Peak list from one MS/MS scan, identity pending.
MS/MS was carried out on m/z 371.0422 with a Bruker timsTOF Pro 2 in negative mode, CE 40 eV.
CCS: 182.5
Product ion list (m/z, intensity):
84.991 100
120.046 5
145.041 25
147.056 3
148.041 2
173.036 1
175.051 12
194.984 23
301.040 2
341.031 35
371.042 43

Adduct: [M-H]-
Formula: C16H12ClF3N2O3
Smiles: C1COCc2cc(NC(=O)c3ccc(OC(F)(F)F)c(Cl)c3)cnc21
